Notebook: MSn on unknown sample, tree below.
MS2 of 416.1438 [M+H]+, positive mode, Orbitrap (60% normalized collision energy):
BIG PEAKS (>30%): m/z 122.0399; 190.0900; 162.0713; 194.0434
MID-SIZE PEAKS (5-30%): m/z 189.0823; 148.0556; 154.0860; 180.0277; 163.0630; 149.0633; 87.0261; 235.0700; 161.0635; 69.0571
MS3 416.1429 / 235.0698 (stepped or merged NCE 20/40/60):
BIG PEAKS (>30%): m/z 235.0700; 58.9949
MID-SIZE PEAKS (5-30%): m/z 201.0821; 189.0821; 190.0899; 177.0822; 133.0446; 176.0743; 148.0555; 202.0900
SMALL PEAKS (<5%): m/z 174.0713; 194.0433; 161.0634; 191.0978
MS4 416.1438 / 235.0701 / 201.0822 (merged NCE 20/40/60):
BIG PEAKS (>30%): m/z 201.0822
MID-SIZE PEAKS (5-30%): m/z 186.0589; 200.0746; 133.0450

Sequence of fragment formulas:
C21H23FN3O3S+, minus C9H11NO3 gives C12H12FN2S+, minus H2S gives C12H10FN2+
Elemental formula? C21H22FN3O3S. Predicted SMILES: COc1ccc(NC(=O)CSC2=NC(C)(C)N=C2c2cccc(F)c2)cc1OC.
